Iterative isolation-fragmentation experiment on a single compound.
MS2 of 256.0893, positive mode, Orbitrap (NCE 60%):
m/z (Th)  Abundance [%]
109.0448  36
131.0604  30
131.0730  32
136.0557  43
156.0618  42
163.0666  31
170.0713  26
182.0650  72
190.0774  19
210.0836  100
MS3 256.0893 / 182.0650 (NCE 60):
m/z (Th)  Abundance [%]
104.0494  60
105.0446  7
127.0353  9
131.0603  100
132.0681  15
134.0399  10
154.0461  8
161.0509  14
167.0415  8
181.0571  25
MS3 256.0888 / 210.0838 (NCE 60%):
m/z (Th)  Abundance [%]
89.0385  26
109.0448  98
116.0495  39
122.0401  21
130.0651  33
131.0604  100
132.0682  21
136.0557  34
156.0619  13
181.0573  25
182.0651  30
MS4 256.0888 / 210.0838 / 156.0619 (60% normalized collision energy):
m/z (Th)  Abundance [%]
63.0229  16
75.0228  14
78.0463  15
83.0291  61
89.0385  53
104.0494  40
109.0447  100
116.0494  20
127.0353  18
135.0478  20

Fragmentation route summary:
C11H12F2N3O2+, minus CH2O2 gives C10H10F2N3+, minus C2H2N2 gives C8H8F2N+
ADDUCT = [M+H]+
FORMULA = C11H11F2N3O2
SMILES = n1c(C)c2c(C(F)F)cc(C)nc2n1CC(=O)O
